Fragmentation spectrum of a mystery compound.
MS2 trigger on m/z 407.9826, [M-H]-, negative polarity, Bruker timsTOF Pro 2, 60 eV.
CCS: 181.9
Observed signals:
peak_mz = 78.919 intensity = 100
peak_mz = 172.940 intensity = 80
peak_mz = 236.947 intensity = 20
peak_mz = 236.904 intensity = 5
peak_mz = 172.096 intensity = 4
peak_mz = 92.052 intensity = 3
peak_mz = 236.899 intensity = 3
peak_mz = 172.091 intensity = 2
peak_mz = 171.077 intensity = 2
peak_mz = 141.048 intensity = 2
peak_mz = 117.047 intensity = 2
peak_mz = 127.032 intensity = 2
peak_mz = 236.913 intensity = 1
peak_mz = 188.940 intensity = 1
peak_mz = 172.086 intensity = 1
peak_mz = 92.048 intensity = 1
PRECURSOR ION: C16H12BrFN3O2S-
DIAGNOSTIC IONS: 78.919 = bromide
FORMULA: C16H13BrFN3O2S
SMILES: Cc1cc(NS(=O)(=O)c2ccc(Br)c(F)c2)n(-c2ccccc2)n1
